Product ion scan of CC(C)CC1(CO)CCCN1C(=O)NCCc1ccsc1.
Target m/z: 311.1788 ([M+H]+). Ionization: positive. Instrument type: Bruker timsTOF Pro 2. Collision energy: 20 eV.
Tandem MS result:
311.1791 100
158.1545 72
128.0534 66
140.1439 61
184.1336 35
111.0267 26
293.1686 24
123.1172 16
141.1279 13
166.1225 8
84.0811 7
140.0532 5
81.0701 4
171.0593 4
183.0589 4
237.1055 2
